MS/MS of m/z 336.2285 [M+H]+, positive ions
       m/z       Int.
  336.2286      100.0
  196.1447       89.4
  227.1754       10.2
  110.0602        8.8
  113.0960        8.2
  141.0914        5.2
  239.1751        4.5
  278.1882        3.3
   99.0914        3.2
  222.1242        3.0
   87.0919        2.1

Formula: C18H29N3O3
Groups: amide; tertiary amine; piperazine
Smiles: C1CCOC(CC)C1C(=O)N1CCN(Cc2nc(C)c(C)o2)CC1
Name: 1-[(4,5-dimethyl-1,3-oxazol-2-yl)methyl]-4-(2-ethyloxane-3-carbonyl)piperazine
Instrument: Bruker timsTOF Pro 2
Collision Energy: 20 eV
Ccs: 184.5
